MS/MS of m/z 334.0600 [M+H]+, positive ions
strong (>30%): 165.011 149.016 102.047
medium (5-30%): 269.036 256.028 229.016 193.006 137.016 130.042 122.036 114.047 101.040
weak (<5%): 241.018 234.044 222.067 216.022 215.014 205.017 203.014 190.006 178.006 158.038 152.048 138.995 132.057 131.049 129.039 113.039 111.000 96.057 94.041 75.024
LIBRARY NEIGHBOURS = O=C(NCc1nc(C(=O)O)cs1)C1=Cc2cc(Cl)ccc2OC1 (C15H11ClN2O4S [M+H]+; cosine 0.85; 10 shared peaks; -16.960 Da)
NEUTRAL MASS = 333.0516
CANDIDATE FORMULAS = C15H12ClN3O4 (+3.3 ppm), C10H21Cl2N3OS2 (+7.2 ppm), C15H15Cl2F2NO (+8.6 ppm); 87 CHNOPSFCl formulas within 10 ppm
FORMULA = C15H12ClN3O4
SMILES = O=C(O)Cn1ccc(NC(=O)C2=Cc3cc(Cl)ccc3OC2)n1
INSTRUMENT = Bruker timsTOF Pro 2
COLLISION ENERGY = 60 eV
